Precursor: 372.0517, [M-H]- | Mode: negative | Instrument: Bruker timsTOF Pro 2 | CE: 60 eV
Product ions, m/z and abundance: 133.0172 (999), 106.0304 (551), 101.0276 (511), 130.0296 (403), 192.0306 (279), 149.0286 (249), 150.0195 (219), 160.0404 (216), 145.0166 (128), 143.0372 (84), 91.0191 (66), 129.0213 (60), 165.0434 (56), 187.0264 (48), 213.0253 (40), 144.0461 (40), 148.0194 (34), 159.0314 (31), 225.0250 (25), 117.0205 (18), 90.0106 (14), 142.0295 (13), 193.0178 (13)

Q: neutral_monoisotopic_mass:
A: 373.0596
Q: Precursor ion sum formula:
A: C16H13F3NO4S-
Q: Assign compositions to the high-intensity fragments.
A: 192.0306 C9H6NO4-; 130.0296 C8H4NO-; 101.0276 C7H3N-
Q: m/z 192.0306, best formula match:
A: C9H6NO4-
Q: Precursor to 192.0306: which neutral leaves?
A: C7H7F3S
Q: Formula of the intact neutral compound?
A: C16H14F3NO4S
Q: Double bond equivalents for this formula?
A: 9
Q: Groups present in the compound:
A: ester; amide; methoxy; benzene ring; thiophene; trifluoromethyl
Q: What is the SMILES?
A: COC(=O)c1ccc(NC(=O)Cc2ccsc2)c(OCC(F)(F)F)c1
